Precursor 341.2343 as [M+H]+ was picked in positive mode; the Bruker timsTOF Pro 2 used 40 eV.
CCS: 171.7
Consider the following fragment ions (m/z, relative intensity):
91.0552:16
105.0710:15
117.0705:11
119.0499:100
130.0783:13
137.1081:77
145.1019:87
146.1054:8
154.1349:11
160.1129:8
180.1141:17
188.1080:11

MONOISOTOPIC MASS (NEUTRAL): 340.2263
What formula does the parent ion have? C20H29N4O+
Label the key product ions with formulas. 180.1141 C9H14N3O+, 145.1019 C11H13+, 137.1081 C8H13N2+
Ion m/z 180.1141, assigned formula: C9H14N3O+
Which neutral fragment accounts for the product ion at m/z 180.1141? C11H15N
What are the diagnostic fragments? 91.0552 = benzyl/tropylium
Chemical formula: C20H28N4O
Count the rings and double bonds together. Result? 9
What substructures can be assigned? urea, benzene ring, pyrrolidine, pyrazole
Proposed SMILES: C1CCN(C(=O)NCCc2c(C)nn(C)c2C)C1c1ccccc1C
Proper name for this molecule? 2-(2-methylphenyl)-N-[2-(1,3,5-trimethyl-1H-pyrazol-4-yl)ethyl]pyrrolidine-1-carboxamide
